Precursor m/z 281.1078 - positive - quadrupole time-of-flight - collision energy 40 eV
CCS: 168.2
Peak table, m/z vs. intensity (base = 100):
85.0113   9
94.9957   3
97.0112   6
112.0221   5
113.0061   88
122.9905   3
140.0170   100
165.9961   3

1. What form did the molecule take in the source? [M+H]+
2. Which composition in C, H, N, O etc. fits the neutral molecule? C12H16N4O2S
3. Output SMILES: CC(C)(C)c1nnc(NCc2cc(C(N)=O)cs2)o1
